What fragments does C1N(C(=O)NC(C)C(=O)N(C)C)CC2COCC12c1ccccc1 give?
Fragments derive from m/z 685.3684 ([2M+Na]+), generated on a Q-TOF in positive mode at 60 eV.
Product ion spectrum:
peak 165.0627 20 "C6H10N2NaO2+", peak 165.0664 4 "C8H9N2O2+", peak 354.1794 100 "C18H25N3NaO3+"
CCS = 256.1
